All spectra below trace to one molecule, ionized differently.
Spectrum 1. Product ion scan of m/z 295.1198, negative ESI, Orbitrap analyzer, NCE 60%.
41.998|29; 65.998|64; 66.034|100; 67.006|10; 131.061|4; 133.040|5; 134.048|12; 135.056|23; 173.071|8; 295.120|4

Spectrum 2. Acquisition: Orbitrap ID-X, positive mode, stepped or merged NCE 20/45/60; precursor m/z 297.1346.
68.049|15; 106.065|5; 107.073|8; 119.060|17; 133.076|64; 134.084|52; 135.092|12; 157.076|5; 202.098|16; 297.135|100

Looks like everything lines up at 296.1271 from 295.1198 as [M-H]-, 296.1273 from 297.1346 as [M+H]+ neutral.
Give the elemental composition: C16H16N4O2. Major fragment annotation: from the [M-H]- precursor, 135.056 C7H7N2O-; 134.048 C7H6N2O-; 67.006 C3HNO-; 66.034 C4H4N-; 41.998 CNO-. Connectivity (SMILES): O=C(c1cc(=O)[nH]c(C2CC2)n1)N1CCCc2ncccc21.
